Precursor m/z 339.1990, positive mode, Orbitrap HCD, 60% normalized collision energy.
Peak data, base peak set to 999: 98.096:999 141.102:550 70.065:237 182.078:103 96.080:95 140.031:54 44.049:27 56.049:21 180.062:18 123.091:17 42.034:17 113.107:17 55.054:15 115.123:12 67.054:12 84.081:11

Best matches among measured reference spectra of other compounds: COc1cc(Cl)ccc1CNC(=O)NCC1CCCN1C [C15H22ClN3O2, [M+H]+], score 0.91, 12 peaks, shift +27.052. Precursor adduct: [M+H]+. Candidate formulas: C17H24F2N4O (-0.3 ppm), C11H26N6O6 (+1.0 ppm), C12H30N6OS2 (-1.6 ppm), C13H31N4O2PS (+3.5 ppm), C10H21F3N10 (+4.3 ppm); 15 CHNOPSFCl formulas within 5 ppm. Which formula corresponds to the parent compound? C17H24F2N4O. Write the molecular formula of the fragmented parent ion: C17H25F2N4O+. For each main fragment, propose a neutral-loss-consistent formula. 141.102 C7H13N2O+, 98.096 C6H12N+, 70.065 C4H8N+. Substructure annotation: tertiary amine; aniline nitrogen; urea; benzene ring; pyrrolidine; aryl fluoride. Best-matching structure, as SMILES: CN1CCCC1CNC(=O)NC1CCN(c2ccc(F)cc2F)C1.
